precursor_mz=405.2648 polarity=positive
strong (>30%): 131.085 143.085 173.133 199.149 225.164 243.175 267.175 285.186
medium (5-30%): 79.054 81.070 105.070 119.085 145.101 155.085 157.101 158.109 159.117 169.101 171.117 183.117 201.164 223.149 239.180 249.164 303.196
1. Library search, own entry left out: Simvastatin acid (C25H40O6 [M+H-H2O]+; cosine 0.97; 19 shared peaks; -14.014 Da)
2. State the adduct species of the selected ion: [M+H]+
3. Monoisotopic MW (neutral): 404.2563
4. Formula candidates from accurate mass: C25H32N4O (-0.2 ppm), C12H31F3N10O2 (-2.1 ppm), C20H32F4N4 (+3.0 ppm), C24H36O5 (+3.1 ppm), C23H37N2O2P (-4.3 ppm); 21 CHNOPSFCl formulas within 5 ppm
5. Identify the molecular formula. C24H36O5
6. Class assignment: Lactones / Delta valerolactones
7. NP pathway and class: Polyketides; Cyclic polyketides
8. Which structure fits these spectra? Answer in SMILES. CC1C=CC2=CC(C)CC(OC(=O)C(C)CC)C2C1CCC1CC(O)CC(=O)O1
9. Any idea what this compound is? lovastatin
10. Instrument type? Orbitrap ID-X
11. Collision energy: stepped or merged NCE 15/20/60
